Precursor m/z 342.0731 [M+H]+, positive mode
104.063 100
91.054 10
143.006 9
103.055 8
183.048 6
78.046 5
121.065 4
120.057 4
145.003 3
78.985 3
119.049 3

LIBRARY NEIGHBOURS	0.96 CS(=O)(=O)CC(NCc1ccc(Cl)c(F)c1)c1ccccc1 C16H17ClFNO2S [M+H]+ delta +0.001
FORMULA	C16H17ClFNO2S
SMILES	CS(=O)(=O)CC(NCc1cc(F)ccc1Cl)c1ccccc1
INSTRUMENT	Bruker timsTOF Pro 2
COLLISION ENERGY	40 eV
CCS	172.5
